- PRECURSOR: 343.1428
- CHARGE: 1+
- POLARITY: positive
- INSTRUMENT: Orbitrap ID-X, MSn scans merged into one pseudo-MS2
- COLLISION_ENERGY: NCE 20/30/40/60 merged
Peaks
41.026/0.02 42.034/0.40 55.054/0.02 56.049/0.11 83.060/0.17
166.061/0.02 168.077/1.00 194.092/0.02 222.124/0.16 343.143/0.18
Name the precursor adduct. [M+H]+. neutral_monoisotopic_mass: 342.1362. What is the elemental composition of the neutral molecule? C14H22N4O4S. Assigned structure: Cn1cc(N2CCC(NS(=O)(=O)C3CC3)CC2)c(=O)n(C)c1=O. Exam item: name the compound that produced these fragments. N-[1-(1,3-dimethyl-2,4-dioxo-1,2,3,4-tetrahydropyrimidin-5-yl)piperidin-4-yl]cyclopropanesulfonamide.
